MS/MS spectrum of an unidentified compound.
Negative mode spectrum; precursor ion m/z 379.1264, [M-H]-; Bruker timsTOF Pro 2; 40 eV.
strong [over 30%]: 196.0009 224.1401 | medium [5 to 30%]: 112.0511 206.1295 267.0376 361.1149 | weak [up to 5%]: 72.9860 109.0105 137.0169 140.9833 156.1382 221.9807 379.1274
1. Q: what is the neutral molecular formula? C17H24N4O2S2
2. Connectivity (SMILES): Cc1ccsc1-c1nsc(NC(=O)N(C)CC2(O)CCCCCC2)n1
